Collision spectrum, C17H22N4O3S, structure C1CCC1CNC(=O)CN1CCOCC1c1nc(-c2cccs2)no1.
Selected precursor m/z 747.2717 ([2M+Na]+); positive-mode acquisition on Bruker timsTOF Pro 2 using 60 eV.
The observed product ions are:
385.131;100,98.060;16,166.049;5,146.999;5
Collision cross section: 259.4
